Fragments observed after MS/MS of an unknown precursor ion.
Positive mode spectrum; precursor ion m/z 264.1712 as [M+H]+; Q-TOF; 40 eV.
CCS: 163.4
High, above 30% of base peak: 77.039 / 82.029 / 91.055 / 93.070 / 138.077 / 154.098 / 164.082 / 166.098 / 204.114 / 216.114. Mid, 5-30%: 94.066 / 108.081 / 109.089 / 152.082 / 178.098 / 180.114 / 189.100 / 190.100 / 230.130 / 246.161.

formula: C14H21N3O2
name: 3-cyclopropyl-1-(6-methoxy-2,5-dimethylpyrimidin-4-yl)pyrrolidin-3-ol
smiles: C1CC1C1(O)CCN(c2nc(C)nc(OC)c2C)C1
